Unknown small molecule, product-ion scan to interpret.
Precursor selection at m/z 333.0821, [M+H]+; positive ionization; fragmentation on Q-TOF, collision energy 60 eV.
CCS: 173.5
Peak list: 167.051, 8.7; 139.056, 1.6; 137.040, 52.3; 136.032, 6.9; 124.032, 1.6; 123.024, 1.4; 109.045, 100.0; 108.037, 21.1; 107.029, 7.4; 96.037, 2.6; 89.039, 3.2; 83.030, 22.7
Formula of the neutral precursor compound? C15H13FN4O2S. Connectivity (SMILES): COC(=O)c1ccc(F)c(CSc2ncnc3c2cnn3C)c1.
